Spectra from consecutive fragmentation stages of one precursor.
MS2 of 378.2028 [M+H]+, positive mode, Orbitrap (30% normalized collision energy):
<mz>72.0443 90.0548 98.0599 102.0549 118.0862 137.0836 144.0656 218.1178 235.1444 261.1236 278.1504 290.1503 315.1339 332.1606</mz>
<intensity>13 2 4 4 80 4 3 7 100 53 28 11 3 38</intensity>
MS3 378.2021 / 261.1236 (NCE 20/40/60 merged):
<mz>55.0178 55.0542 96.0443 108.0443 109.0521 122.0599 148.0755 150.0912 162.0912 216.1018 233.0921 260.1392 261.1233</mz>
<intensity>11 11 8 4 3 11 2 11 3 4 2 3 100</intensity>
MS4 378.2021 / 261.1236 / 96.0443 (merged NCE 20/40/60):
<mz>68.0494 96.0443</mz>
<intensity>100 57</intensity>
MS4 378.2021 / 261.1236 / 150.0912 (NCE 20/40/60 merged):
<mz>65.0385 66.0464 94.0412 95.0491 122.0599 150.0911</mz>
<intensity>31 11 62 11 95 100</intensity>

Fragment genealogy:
C19H28N3O5+, minus C5H11NO2 gives C14H17N2O3+, minus C9H11NO2 gives C5H6NO+
C19H28N3O5+, minus C5H11NO2 gives C14H17N2O3+, minus C5H5NO2 gives C9H12NO+
Molecular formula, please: C19H27N3O5. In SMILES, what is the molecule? CCOC(=O)CCNC(=O)NCC1CC(=O)N(c2ccc(OCC)cc2)C1.
